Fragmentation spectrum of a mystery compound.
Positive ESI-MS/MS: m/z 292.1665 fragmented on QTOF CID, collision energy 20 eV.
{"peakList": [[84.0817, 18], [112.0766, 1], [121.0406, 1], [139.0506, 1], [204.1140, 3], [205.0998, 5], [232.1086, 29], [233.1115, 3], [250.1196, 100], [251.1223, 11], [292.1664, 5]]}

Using [M+H]+, the arithmetic 292.1665 - 1.0073 gives 291.1592 Da for M.
There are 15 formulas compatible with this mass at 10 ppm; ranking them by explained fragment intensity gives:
C13H26NO4P -2.5 ppm, 92%
C14H26ClNO3 -3.1 ppm, 92%
C15H21N3O3 +3.2 ppm, 92%
C8H21N9OS +0.8 ppm, 91%
C10H22ClN7O +6.1 ppm, 91%
Rather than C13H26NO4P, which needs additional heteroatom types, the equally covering C15H21N3O3 is selected (+3.2 ppm, RDBE 7).
Top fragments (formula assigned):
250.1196 C12H16N3O3+, loss of propene (C3H6)
232.1086 C12H14N3O2+, loss of C3H8O
205.0998 C11H13N2O2+, loss of C4H9NO
204.1140 C11H14N3O+, loss of C4H8O2
84.0817 C5H10N+, loss of C10H12N2O3
Substructures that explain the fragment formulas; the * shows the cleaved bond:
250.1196 *Oc1cccc(C(=O)NC2CCCCNC2=O)n1
232.1086 *c1cccc(C(=O)NC2CCCCNC2=O)n1
205.0998 *CC(*)NC(=O)c1cccc(OC(C)C)n1
Solution: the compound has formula C15H21N3O3 and SMILES C(C)(C)Oc1cccc(C(=O)NC2CCCCNC2=O)n1.
Stereochemistry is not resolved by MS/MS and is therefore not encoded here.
